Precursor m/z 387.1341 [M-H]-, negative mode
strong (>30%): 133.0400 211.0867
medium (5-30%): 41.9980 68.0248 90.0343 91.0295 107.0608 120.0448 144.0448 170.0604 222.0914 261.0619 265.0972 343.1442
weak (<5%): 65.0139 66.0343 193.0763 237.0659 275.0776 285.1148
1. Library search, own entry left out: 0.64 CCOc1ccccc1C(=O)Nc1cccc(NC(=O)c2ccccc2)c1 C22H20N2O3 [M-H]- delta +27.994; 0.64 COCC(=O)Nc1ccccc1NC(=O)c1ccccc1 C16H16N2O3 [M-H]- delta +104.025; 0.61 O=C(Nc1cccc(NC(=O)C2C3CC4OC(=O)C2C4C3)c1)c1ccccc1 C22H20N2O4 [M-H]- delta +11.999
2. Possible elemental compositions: C23H20N2O4 (-2.4 ppm), C14H22FN6O4P (-2.7 ppm), C16H25F4O4P (-3.3 ppm), C12H25FN4O7S (-3.7 ppm), C12H22F6N2O5 (-4.9 ppm); 65 CHNOPSFCl formulas within 5 ppm
3. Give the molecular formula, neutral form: C23H20N2O4
4. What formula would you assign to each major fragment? 211.0867 C13H11N2O-, 133.0400 C7H5N2O-, 120.0448 C7H6NO-
5. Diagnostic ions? 41.9980 = cyanate
6. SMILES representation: O=C(CCc1ccccc1)Nc1cccc(NC(=O)c2ccccc2C(=O)O)c1
7. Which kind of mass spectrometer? Orbitrap ID-X
8. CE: 60% (normalized)
